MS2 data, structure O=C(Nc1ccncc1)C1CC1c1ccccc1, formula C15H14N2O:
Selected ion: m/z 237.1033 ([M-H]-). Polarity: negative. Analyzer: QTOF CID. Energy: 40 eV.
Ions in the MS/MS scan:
93.045 100 C5H5N2-
117.070 24 C9H9-
143.052 7 C10H7O-
Collision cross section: 179.5
